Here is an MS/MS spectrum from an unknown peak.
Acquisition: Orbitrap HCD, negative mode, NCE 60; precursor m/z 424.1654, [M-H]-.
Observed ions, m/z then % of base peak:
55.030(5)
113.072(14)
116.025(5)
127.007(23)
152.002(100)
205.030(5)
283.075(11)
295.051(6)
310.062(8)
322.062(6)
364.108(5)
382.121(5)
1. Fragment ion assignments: 364.108 C18H15ClN7-; 322.062 C15H9ClN7-; 310.062 C14H9ClN7-; 295.051 C14H8ClN6-; 127.007 C5H4ClN2-
2. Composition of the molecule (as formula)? C21H24ClN7O
3. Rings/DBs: 13
4. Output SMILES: CC(C)(O)CNc1ncc(-c2ccnc(Nc3ccnc(Cl)c3)n2)c(CC2CC2)n1
5. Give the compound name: Vps34-IN-1
